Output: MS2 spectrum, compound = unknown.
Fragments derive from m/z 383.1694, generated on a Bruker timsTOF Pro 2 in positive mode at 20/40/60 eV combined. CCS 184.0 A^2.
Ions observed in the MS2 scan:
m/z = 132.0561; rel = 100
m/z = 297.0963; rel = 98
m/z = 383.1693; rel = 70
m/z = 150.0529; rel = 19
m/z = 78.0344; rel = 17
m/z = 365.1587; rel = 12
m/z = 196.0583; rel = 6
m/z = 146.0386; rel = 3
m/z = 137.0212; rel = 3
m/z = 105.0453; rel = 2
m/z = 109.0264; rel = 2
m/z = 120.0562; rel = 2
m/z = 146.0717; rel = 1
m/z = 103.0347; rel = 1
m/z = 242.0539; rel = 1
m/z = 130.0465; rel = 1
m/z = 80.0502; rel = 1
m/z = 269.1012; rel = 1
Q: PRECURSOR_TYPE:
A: [M+H]+
Q: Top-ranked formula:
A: C18H21F3N4O2
Q: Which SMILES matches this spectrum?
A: OC1(CCN2CCC(c3nc(-c4cccnc4)no3)(C(F)(F)F)C2)CCC1
Q: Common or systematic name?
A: 1-(2-{3-[3-(pyridin-3-yl)-1,2,4-oxadiazol-5-yl]-3-(trifluoromethyl)pyrrolidin-1-yl}ethyl)cyclobutan-1-ol
